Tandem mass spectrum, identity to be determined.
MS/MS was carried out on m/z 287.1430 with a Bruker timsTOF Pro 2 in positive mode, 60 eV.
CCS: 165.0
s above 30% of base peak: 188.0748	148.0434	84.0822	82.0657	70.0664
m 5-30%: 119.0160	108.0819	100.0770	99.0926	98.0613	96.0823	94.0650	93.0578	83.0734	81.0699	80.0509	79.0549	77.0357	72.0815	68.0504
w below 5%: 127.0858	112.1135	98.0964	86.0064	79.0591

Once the [M+H]+ adduct is accounted for, M = 287.1430 - 1.0073 = 286.1357 Da.
With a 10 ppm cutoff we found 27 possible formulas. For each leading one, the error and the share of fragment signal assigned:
C11H16F2N6O +1.3 ppm, 97%
C13H22N2O3S +2.1 ppm, 100%
C14H15FN6 +5.2 ppm, 92%
C7H23N6O2PS +5.7 ppm, 90%
C11H19FN6S -6.5 ppm, 76%
Explained-intensity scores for C13H22N2O3S and C11H16F2N6O are indistinguishable; the molecular formula is C13H22N2O3S (+2.1 ppm, RDBE 4).
Subformula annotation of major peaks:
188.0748 C8H14NO2S+, loss of C5H9NO
148.0434 C5H10NO2S+, loss of C8H13NO
84.0822 C5H10N+, loss of C8H13NO3S
82.0657 C5H8N+, loss of C8H15NO3S
70.0664 C4H8N+, loss of C9H15NO3S; pyrrolinium (proline/pyrrolidine immonium)
Substructures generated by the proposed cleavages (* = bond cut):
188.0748 *CN(CC=C)C1CCS(=O)(=O)C1
70.0664 *N1CCCC1
Our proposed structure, C(=O)(CN(CC=C)C1CCS(=O)(=O)C1)N1CCCC1, matches the formula C13H22N2O3S.
